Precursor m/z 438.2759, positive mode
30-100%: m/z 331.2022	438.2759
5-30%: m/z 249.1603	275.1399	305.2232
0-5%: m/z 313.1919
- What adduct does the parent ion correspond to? [M+H]+
- Deduce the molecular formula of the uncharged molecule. C26H35N3O3
- Which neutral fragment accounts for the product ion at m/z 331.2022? C7H9N
- Predicted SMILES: Cc1ccc(NC(=O)Nc2cc(C3CC3C(=O)O)ccc2N(CC(C)C)CC(C)C)cc1
- Chemical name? IDO-IN-4
- Instrument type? Orbitrap ID-X
- Energy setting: NCE 20
